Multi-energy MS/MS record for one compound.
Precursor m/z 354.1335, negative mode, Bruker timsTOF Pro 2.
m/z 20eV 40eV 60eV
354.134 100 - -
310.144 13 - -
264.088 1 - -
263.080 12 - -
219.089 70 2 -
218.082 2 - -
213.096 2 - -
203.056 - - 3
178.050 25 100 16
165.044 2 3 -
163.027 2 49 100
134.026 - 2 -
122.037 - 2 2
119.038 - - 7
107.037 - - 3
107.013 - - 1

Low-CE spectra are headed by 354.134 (C20H20NO5-); high-CE spectra are headed by 163.027 (C8H5NO3-).
Precursor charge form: [M-H]-. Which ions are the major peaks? 310.144 C19H20NO3-, 263.080 C13H13NO5-, 219.089 C12H13NO3-, 178.050 C9H8NO3-, 163.027 C8H5NO3-. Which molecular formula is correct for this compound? C20H21NO5. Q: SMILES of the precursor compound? COc1cc(C(=O)N2CCC(C(=O)O)C2)ccc1OCc1ccccc1.
